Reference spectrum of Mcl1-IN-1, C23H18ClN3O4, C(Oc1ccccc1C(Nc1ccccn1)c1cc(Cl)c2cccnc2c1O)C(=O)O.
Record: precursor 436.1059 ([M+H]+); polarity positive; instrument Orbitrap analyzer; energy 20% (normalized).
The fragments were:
> 95.0600 21 = C5H7N2+
> 236.0108 3
> 266.0368 16 = C16H9ClNO+
> 267.0449 8
> 342.0528 100 = C18H13ClNO4+
